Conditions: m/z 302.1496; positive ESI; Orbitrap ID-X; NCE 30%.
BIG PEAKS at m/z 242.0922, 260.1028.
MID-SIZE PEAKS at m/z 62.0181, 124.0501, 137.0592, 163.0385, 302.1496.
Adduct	[M+H]+
Formula	C16H19N3O3
Precursor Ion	C16H20N3O3+
Neutral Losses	C3H6 (propene) to 260.1028
Groups	amide; benzene ring; pyrazole
Smiles	Cc1cc(NC(=O)c2ccc3c(c2)OCCO3)n(C(C)C)n1
